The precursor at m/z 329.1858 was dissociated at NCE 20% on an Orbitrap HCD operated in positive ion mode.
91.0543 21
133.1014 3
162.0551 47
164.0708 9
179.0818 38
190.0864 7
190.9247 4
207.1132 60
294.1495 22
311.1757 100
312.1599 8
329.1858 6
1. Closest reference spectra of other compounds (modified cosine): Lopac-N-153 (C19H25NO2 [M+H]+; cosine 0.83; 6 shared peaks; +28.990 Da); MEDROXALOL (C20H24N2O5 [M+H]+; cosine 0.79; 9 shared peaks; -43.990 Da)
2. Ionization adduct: [M+H]+
3. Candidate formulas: C19H24N2O3 (-0.5 ppm), C15H28F3O2P (+1.9 ppm), C14H24F4N2O2 (+3.5 ppm), C13H30Cl2N4O (-3.5 ppm); 18 CHNOPSFCl formulas within 5 ppm
4. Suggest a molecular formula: C19H24N2O3
5. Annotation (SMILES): CC(CCc1ccccc1)NCC(O)c1ccc(O)c(C(N)=O)c1
6. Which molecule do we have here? labetalol
